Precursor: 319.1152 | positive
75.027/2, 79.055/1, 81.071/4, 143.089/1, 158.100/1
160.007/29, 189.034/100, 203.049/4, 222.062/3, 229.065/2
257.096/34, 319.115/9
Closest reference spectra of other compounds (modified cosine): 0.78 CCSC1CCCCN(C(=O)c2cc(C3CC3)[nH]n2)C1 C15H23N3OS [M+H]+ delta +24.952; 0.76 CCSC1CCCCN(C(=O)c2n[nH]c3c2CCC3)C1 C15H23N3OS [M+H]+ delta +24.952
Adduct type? [M+H]+
Molecular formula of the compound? C13H22N2O3S2
Can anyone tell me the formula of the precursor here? C13H23N2O3S2+
Fragmentation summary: 257.096 C11H17N2O3S+; 203.049 C7H11N2O3S+; 189.034 C6H9N2O3S+; 160.007 C5H6NO3S+; 81.071 C6H9+
What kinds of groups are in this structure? sulfonamide, thioether
Putative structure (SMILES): CCSC1CCCCN(S(=O)(=O)c2c(C)noc2C)C1
Compound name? 1-[(3,5-dimethyl-1,2-oxazol-4-yl)sulfonyl]-3-(ethylsulfanyl)azepane
Which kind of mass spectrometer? Bruker timsTOF Pro 2
Collision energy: 20 eV
Collision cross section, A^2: 162.7
